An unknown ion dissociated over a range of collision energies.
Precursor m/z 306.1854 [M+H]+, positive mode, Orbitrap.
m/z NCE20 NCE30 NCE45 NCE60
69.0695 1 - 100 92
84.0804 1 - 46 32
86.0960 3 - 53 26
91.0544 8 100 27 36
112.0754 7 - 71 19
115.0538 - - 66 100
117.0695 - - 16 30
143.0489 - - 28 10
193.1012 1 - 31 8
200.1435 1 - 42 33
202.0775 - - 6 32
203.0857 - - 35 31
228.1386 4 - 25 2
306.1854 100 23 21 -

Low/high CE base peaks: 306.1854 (C21H24NO+) / 115.0538 (C9H7+).
{"fragments": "228.1386 C15H18NO+, 203.0857 C16H11+, 202.0775 C16H10+, 200.1435 C14H18N+, 193.1012 C15H13+, 143.0489 C10H7O+, 117.0695 C9H9+, 115.0538 C9H7+", "formula": "C21H23NO", "smiles": "O=C(C1CC1(c1ccccc1)c1ccccc1)N1CCCCC1"}
